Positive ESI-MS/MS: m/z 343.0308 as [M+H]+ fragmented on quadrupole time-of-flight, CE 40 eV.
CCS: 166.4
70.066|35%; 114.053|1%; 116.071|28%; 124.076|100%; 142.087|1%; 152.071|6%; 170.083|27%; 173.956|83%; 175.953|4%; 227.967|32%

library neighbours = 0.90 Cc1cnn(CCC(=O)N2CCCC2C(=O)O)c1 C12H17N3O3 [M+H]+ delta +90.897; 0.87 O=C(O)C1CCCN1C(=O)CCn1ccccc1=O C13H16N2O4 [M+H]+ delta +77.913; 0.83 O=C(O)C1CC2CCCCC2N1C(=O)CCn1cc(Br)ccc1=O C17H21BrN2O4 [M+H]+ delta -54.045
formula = C13H15BrN2O4
smiles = N1(C(=O)CCn2cc(Br)ccc2=O)CCCC1C(=O)O
